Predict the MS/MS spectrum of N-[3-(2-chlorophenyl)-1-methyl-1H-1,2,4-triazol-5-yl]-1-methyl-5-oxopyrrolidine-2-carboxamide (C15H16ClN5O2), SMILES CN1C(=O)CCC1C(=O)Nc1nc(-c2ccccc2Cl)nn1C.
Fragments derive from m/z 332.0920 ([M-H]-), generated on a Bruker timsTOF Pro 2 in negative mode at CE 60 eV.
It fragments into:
m/z | height [%] | label
:-: | :-: | :-:
115.0297 | 4 | 
156.0435 | 29 | 
157.0515 | 10 | C8H5N4-
166.0622 | 53 | 
183.0318 | 43 | C9H3N4O-
192.0209 | 45 | 
193.0280 | 23 | C8H6ClN4-
205.0293 | 3 | 
207.0445 | 27 | C9H8ClN4-
219.0087 | 100 | C9H4ClN4O-
Collision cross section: 183.2
